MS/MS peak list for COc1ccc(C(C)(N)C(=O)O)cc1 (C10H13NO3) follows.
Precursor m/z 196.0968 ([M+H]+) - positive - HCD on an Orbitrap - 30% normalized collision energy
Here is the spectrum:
strong (>30%): 133.065 [C9H9O+]
medium (5-30%): 179.070 [C10H11O3+] 151.075 [C9H11O2+] 107.000 43.018 [C2H3O+]
weak (<5%): 70.065
